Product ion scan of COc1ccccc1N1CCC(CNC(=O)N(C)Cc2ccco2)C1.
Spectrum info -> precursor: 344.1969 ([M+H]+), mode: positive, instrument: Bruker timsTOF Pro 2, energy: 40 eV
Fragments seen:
intense: 233.1288 [C13H17N2O2+]
moderate: 81.0338 [C5H5O+],188.1077 [C12H14NO+],136.0764 [C8H10NO+],190.1231 [C12H16NO+],162.0920 [C10H12NO+]
faint: 202.1104 [C12H14N2O+],174.0913 [C11H12NO+]
